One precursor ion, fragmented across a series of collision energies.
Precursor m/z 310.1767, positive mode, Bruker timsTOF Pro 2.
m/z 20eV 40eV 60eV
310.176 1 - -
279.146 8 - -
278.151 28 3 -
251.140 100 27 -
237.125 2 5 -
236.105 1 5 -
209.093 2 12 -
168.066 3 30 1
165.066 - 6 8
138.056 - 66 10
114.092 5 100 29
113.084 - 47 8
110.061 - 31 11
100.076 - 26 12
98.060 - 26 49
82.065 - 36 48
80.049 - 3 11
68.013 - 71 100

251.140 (C13H19N2O3+) rules the low-energy spectrum, and 68.013 (C3H2NO+) rules the high-energy one.
{"adduct": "[M+H]+", "fragments": "278.151 C14H20N3O3+, 251.140 C13H19N2O3+, 209.093 C10H13N2O3+, 168.066 C8H10NO3+, 138.056 C7H8NO2+, 114.092 C6H12NO+, 113.084 C6H11NO+, 110.061 C6H8NO+", "formula": "C15H23N3O4", "smiles": "CNC(=O)C1(COC)CCCN1C(=O)c1cc(C(C)C)no1", "name": "2-(methoxymethyl)-N-methyl-1-[3-(propan-2-yl)-1,2-oxazole-5-carbonyl]pyrrolidine-2-carboxamide"}
